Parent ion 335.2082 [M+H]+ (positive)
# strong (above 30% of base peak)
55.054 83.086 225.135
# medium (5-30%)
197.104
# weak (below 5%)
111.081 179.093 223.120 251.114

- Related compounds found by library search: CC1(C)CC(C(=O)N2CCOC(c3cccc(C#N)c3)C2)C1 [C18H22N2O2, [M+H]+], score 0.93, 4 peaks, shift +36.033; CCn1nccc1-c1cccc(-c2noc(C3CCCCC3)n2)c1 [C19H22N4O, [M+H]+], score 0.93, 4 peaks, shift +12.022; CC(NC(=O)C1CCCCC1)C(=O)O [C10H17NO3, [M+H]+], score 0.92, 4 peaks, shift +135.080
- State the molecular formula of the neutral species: C17H26N4O3
- Which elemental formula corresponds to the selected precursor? C17H27N4O3+
- Determine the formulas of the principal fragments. 225.135 C10H17N4O2+; 197.104 C8H13N4O2+; 83.086 C6H11+; 55.054 C4H7+
- Candidate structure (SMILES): C=CC(C)(CC)C(=O)N1CCC(c2nc(C(=O)OCC)n[nH]2)CC1
- Instrument: Orbitrap ID-X
- CE: 30% (normalized)
